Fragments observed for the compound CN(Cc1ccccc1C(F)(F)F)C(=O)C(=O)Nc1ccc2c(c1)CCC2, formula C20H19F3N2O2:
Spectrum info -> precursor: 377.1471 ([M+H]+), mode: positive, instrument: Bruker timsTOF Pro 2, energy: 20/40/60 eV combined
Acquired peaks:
intense (above 30% of base peak): 159.042	252.119
moderate (5-30%): 109.045	150.072	251.110	260.107
faint (below 5%): 132.081	337.135
